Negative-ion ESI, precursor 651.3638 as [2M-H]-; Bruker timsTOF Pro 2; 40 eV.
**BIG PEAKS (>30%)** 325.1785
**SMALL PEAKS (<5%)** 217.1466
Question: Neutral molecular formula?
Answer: C17H22N6O
Question: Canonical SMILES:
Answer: Cn1cc(C(=O)N2CC(c3nc(C4CC4)n[nH]3)C(C3CC3)C2)cn1
